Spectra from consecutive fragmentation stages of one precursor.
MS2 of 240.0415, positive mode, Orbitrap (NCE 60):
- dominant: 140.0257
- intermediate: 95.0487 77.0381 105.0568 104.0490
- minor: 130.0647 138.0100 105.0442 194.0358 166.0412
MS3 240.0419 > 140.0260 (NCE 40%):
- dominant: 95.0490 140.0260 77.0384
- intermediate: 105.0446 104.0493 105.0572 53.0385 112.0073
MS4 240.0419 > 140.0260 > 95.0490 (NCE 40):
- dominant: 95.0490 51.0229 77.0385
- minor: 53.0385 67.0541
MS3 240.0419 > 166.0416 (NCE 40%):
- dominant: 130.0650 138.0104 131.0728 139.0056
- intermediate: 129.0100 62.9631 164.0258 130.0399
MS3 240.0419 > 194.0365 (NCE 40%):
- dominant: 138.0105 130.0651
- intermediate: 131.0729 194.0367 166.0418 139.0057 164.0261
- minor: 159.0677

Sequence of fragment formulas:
C11H11ClNO3+ -(C4H4O3)-> C7H7ClN+
C11H11ClNO3+ -(C2H2O3)-> C9H9ClN+
C11H11ClNO3+ -(CH2O2)-> C10H9ClNO+
Question: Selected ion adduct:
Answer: [M+H]+
Question: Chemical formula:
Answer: C11H10ClNO3
Question: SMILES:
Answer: C1(C(=O)O)CC(=O)N(c2ccccc2Cl)C1
